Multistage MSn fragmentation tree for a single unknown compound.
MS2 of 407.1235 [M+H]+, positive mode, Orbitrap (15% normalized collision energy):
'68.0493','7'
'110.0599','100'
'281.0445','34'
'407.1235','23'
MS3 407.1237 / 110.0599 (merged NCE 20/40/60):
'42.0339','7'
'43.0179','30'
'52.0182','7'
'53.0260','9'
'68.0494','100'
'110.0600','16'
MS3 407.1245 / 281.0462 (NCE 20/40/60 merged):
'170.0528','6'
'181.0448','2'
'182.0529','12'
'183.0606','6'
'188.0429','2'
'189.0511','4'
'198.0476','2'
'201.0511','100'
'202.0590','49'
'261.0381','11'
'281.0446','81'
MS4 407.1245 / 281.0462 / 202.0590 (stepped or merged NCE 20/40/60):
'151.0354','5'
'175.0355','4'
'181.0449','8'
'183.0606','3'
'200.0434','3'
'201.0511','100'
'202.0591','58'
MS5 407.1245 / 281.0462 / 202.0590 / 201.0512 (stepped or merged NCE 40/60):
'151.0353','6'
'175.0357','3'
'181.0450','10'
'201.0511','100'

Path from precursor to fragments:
C20H21F2N2O3S+, minus C14H13F2NO2S gives C6H8NO+
C20H21F2N2O3S+, minus C6H10N2O gives C14H11F2O2S+, minus CH3O2S gives C13H8F2+, minus H gives C13H7F2+
FORMULA	C20H20F2N2O3S
SMILES	C(NC(c1cccc(S(C)(=O)=O)c1)c1cc(F)ccc1F)c1c(C)noc1C
NAME	[(2,5-difluorophenyl)(3-methanesulfonylphenyl)methyl][(3,5-dimethyl-1,2-oxazol-4-yl)methyl]amine
